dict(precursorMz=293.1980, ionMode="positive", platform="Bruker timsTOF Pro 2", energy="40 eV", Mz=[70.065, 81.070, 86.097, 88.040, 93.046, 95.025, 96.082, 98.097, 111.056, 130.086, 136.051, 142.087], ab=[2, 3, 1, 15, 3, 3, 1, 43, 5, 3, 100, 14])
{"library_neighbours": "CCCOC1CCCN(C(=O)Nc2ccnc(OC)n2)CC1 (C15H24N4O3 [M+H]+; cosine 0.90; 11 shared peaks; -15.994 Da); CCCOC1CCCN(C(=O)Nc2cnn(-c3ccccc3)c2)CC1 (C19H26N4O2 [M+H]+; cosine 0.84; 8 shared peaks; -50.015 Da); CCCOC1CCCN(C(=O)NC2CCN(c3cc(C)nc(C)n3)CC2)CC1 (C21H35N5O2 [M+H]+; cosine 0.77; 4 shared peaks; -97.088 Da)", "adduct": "[M+H]+", "formula": "C15H24N4O2", "precursor_ion": "C15H25N4O2+", "fragments": "142.087 C7H12NO2+; 136.051 C6H6N3O+; 98.097 C6H12N+", "smiles": "CCCOC1CCCN(C(=O)Nc2ccnc(C)n2)CC1"}
